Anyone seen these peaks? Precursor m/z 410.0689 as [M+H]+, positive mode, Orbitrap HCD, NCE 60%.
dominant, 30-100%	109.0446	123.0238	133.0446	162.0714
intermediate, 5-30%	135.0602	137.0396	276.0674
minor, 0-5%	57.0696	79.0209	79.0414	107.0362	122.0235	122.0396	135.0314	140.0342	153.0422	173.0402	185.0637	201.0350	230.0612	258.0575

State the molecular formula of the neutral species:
C21H13ClFN3O3
Top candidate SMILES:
O=C(Cn1cccc(-c2nc(-c3ccccc3Cl)no2)c1=O)c1ccc(F)cc1
